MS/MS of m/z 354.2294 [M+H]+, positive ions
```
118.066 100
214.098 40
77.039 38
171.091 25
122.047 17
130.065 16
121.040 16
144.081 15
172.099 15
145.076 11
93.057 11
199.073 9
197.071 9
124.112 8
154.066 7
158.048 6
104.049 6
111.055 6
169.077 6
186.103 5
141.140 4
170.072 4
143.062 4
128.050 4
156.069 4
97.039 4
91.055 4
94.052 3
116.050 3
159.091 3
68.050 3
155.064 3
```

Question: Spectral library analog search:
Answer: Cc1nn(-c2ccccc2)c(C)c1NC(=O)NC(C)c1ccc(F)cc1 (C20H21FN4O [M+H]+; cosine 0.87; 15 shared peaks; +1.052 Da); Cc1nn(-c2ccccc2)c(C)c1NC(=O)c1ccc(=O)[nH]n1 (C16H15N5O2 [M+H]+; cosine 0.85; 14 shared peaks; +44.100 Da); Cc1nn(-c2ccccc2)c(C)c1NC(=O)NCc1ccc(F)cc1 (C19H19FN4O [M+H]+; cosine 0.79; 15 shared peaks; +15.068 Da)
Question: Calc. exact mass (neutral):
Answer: 353.2216
Question: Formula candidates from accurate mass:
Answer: C17H36FNOS2 (-0.3 ppm), C20H27N5O (+1.6 ppm), C17H28FN5O2 (-1.6 ppm), C15H27F4N5 (+5.3 ppm); 23 CHNOPSFCl formulas within 10 ppm
Question: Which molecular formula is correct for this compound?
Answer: C20H27N5O
Question: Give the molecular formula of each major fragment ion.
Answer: 214.098 C12H12N3O+; 172.099 C11H12N2+; 171.091 C11H11N2+; 121.040 C6H5N2O+; 77.039 C6H5+
Question: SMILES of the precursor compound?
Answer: Cc1nn(-c2ccccc2)c(C)c1NC(=O)N1CC2CCCN2CC1C
Question: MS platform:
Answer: Bruker timsTOF Pro 2
Question: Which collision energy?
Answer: 60 eV
Question: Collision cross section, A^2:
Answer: 195.8
